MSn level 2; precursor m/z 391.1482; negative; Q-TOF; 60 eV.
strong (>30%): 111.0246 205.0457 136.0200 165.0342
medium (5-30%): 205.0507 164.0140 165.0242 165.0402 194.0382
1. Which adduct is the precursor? [M-H]-
2. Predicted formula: C20H22F2N2O4
3. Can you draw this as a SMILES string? N1(C(=O)NCc2ccc(Oc3ccccc3F)c(F)c2)CCOC(COC)C1
4. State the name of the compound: N-{[3-fluoro-4-(2-fluorophenoxy)phenyl]methyl}-2-(methoxymethyl)morpholine-4-carboxamide
